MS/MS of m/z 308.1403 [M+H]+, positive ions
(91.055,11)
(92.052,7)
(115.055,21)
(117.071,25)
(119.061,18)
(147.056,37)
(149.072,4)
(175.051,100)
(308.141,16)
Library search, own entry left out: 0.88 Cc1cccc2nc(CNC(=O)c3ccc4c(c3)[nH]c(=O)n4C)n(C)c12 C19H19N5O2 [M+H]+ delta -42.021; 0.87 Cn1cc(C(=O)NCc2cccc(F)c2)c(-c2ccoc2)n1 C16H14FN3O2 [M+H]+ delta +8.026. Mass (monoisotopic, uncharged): 307.1321. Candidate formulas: C12H23Cl2N5 (-0.1 ppm), C11H22F4NO2P (+1.9 ppm), C17H22ClNO2 (-2.9 ppm), C18H17N3O2 (+3.1 ppm), C13H23FNO4P (-6.0 ppm); 30 CHNOPSFCl formulas within 10 ppm. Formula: C18H17N3O2. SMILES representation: Cn1c(=O)[nH]c2ccc(C(=O)NCC3Cc4ccccc43)cc21. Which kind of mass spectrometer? Bruker timsTOF Pro 2. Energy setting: 20/40/60 eV combined. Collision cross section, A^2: 174.5.
